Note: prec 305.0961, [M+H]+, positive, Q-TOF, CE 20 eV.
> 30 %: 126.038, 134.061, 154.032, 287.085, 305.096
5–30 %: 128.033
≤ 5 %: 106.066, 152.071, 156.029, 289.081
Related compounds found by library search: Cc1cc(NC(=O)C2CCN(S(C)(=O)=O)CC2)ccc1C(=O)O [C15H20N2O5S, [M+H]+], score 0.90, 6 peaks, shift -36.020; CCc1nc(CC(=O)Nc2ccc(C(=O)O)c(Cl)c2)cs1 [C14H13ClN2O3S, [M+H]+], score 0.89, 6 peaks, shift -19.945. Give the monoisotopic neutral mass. 304.0882. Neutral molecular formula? C15H16N2O3S. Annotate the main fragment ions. 287.085 C15H15N2O2S+; 154.032 C7H8NOS+; 134.061 C8H8NO+; 126.038 C6H8NS+. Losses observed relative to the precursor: H2O (water) to 287.085. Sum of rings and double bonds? 9. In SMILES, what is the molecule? CCc1nc(CC(=O)Nc2ccc(C)c(C(=O)O)c2)cs1.
